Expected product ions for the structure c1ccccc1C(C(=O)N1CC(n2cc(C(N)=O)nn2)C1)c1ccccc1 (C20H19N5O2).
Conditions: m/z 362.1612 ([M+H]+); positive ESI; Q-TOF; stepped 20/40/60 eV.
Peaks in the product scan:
<peaks>
123.057,3;
151.054,3;
152.063,25;
165.071,23;
167.086,100;
193.101,4;
244.111,2;
260.106,4;
306.160,3;
334.157,2;
362.162,9
</peaks>
CCS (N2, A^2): 191.5
